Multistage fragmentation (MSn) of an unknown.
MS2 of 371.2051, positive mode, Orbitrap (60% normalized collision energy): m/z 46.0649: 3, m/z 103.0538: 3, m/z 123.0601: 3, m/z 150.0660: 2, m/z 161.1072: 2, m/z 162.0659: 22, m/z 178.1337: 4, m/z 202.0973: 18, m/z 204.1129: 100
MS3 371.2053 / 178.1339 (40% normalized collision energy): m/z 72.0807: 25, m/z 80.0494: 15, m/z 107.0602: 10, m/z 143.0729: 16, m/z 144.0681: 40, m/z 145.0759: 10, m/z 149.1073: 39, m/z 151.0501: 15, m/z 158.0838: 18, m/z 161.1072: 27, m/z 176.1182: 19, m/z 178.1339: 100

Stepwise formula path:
C18H26F3N4O+, minus C8H10F3NO gives C10H16N3+
Q: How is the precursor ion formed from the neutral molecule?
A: [M+H]+
Q: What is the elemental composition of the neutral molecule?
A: C18H25F3N4O
Q: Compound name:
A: 1-{[2-(pyrrolidin-1-yl)pyridin-4-yl]methyl}-3-[4-(trifluoromethyl)cyclohexyl]urea
Q: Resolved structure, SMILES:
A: O=C(NCc1ccnc(N2CCCC2)c1)NC1CCC(C(F)(F)F)CC1
